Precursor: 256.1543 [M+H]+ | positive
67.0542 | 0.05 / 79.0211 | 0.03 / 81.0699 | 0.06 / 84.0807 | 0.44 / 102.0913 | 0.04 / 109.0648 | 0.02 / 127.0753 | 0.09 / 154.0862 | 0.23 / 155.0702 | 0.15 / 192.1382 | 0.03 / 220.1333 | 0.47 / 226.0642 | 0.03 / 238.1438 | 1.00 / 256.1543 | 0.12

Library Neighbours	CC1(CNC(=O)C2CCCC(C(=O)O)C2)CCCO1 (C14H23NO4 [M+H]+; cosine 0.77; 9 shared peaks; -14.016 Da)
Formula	C13H21NO4
Groups	carboxylic acid, amide, alcohol
Smiles	O=C(O)C1CCCC(C(=O)NCC2(CO)CC2)C1
Name	3-({[1-(hydroxymethyl)cyclopropyl]methyl}carbamoyl)cyclohexane-1-carboxylic acid
Instrument	Orbitrap ID-X
Collision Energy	NCE 20%
